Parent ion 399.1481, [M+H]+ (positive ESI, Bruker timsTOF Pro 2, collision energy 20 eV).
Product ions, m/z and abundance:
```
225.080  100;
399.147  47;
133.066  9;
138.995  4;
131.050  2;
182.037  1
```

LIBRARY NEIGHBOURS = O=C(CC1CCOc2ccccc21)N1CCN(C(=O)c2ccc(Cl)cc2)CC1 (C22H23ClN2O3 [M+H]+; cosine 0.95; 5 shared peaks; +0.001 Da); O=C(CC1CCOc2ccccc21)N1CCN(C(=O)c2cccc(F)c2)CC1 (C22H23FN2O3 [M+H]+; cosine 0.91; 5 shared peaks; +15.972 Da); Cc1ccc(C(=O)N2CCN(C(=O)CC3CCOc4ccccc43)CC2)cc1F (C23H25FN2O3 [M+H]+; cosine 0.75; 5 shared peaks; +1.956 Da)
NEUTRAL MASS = 398.1397
FORMULA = C22H23ClN2O3
FRAGMENTS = 225.080 C11H14ClN2O+, 138.995 C7H4ClO+, 133.066 C9H9O+
SMILES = Clc1cccc(C(=O)N2CCN(C(=O)CC3CCOc4ccccc43)CC2)c1
